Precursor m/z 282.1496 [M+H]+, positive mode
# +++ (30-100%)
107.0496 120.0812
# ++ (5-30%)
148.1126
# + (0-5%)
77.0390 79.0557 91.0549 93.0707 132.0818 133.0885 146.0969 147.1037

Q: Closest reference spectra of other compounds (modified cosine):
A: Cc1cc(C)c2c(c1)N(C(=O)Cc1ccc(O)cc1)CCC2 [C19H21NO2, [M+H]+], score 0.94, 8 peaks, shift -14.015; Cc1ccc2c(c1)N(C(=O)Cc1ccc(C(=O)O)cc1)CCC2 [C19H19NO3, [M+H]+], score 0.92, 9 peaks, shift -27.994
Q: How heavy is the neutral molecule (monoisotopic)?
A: 281.1416
Q: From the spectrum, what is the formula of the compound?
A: C18H19NO2
Q: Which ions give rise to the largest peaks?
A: 148.1126 C10H14N+; 120.0812 C8H10N+; 107.0496 C7H7O+
Q: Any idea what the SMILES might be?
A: Cc1ccc2c(c1)N(C(=O)Cc1ccc(O)cc1)CCC2
Q: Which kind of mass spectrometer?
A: Bruker timsTOF Pro 2
Q: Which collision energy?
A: 40 eV
Q: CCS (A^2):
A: 169.5
